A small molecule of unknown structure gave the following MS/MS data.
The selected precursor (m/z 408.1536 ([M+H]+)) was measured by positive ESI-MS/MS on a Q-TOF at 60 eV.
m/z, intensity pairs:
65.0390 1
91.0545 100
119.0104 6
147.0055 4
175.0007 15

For [M+H]+ the neutral molecule weighs 408.1536 - 1.0073 = 407.1463.
Formula: C20H20F3N3O3, +1.6 ppm, RDBE 11 (one of 143 candidates at 10 ppm).
Consistent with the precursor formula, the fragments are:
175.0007 C7H2F3O2+, loss of C13H19N3O
147.0055 C6H2F3O+, loss of C14H19N3O2
119.0104 C5H2F3+, loss of C15H19N3O3
91.0545 C7H7+, loss of C13H14F3N3O3; benzyl/tropylium
Candidate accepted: CN(Cc1ccccc1)C(=O)N1CCN(C(=O)c2cc(F)c(F)c(O)c2F)CC1, C20H20F3N3O3.
